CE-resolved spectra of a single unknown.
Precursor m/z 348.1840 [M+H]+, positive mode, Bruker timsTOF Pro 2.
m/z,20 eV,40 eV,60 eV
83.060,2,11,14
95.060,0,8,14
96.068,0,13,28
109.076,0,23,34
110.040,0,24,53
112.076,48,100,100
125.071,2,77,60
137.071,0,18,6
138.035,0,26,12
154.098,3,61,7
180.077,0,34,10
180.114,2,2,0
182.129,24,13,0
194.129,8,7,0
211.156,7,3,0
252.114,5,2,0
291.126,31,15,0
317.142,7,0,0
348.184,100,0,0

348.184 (C17H23FN5O2+) dominates at low energy and 112.076 (C6H10NO+) at high energy.
Major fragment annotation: 291.126 C14H16FN4O2+, 180.077 C8H10N3O2+, 154.098 C7H12N3O+, 138.035 C7H5FNO+, 137.071 C7H9N2O+, 125.071 C6H9N2O+, 112.076 C6H10NO+, 110.040 C6H5FN+. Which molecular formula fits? C17H22FN5O2. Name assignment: 2-(3-fluoropyridin-2-yl)-N-{[(2S,3S)-4-methyl-3-(1-methyl-1H-imidazol-5-yl)morpholin-2-yl]methyl}acetamide. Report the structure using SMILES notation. CN1CCOC(CNC(=O)Cc2ncccc2F)C1c1cncn1C.
